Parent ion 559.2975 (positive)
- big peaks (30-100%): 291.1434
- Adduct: [2M+Na]+
- neutral_monoisotopic_mass: 268.1535
- What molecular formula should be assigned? C12H20N4O3
- IHD? 5
- Instrument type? Bruker timsTOF Pro 2
- Energy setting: 40 eV
- Collision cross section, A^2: 230.2
